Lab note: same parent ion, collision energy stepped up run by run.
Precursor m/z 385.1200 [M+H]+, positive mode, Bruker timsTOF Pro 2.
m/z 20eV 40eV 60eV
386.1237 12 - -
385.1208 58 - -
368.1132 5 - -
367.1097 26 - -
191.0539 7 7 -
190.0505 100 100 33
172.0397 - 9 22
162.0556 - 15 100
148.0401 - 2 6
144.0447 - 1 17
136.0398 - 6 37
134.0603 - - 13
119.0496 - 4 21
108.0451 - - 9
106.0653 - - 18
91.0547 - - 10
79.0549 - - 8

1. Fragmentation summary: 367.1097 C20H16FN2O4+, 172.0397 C10H6NO2+, 144.0447 C9H6NO+, 136.0398 C7H6NO2+, 134.0603 C8H8NO+, 119.0496 C8H7O+, 106.0653 C7H8N+, 91.0547 C7H7+
2. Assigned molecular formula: C20H17FN2O5
3. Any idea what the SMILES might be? CC1Oc2c(cccc2C(=O)N2CCc3c(F)ccc(C(=O)O)c3C2)NC1=O
